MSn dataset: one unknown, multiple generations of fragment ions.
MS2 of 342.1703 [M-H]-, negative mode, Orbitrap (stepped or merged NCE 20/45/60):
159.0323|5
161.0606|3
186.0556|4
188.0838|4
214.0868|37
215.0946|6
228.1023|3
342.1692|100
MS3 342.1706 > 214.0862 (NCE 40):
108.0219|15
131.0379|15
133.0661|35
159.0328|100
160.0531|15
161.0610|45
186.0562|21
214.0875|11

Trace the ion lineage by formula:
C20H24NO4- -(C7H12O2)-> C13H12NO2-
1. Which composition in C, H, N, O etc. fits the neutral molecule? C20H25NO4
2. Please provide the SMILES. C1(Oc2cc(C3(C#N)CCC(C(=O)O)CC3)ccc2OC)CCCC1
3. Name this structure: Cilomilast
